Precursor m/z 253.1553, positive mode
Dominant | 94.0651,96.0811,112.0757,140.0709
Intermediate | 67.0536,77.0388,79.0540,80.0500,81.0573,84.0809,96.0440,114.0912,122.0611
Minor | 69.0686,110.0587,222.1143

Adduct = [M+H]+
Neutral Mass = 252.1474
Candidate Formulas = C13H20N2O3 (+2.5 ppm), C13H20F4 (-8.3 ppm), C13H23ClF2 (+9.5 ppm); 10 CHNOPSFCl formulas within 10 ppm
Formula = C13H20N2O3
Precursor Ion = C13H21N2O3+
Fragments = 140.0709 C7H10NO2+, 112.0757 C6H10NO+, 96.0811 C6H10N+
Diagnostic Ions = 84.0809 = tetrahydropyridinium (piperidine type)
Groups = amide; lactam; alcohol
Smiles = CN1CCC(C(=O)N2CC(O)(C3CC3)C2)CC1=O
Instrument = Bruker timsTOF Pro 2
Collision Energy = 40 eV
Ccs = 160.5
